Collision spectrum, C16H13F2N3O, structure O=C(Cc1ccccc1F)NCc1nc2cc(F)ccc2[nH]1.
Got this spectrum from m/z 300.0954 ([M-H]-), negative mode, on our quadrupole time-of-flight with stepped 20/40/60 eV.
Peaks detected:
115.031[2%]
132.046[2%]
135.037[20%]
148.044[20%]
164.063[100%]
300.096[5%]
